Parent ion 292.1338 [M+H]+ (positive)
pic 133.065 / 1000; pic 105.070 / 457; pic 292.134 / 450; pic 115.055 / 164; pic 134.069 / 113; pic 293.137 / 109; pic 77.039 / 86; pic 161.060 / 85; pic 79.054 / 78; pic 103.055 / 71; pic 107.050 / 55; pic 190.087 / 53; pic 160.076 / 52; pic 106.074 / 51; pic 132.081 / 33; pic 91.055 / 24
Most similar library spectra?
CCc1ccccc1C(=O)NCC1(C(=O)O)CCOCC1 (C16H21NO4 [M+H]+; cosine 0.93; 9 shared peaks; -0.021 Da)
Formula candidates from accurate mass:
C16H18FNO3 (-1.9 ppm), C19H17NO2 (+2.0 ppm), C9H15F2N7O2 (+3.4 ppm), C11H21F4NOS (-5.1 ppm); 24 CHNOPSFCl formulas within 10 ppm
Determine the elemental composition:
C19H17NO2
For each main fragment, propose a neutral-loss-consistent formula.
161.060 C10H9O2+, 133.065 C9H9O+, 115.055 C9H7+, 105.070 C8H9+, 77.039 C6H5+
Can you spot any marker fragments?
91.055 = benzyl/tropylium; 77.039 = phenyl
Annotation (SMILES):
O=C(NCC#Cc1ccccc1)C1COc2ccccc2C1
Which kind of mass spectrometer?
Bruker timsTOF Pro 2
Collision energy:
20/40/60 eV combined
Collision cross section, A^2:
170.2
